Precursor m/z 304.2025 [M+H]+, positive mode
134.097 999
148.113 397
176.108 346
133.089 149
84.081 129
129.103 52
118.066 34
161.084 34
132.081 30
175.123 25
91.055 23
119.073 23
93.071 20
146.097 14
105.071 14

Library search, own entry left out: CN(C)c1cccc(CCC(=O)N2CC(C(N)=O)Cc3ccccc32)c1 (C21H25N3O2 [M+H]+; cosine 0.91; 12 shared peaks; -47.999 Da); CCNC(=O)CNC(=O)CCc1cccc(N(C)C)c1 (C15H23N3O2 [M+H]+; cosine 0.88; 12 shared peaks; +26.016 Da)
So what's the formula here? C17H25N3O2
Formula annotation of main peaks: 176.108 C11H14NO+, 148.113 C10H14N+, 134.097 C9H12N+, 133.089 C9H11N+, 84.081 C5H10N+
Write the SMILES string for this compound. CN(C)c1cccc(CCC(=O)NC2CCCCNC2=O)c1
Instrument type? Bruker timsTOF Pro 2
Collision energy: 40 eV
Collision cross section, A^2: 172.9
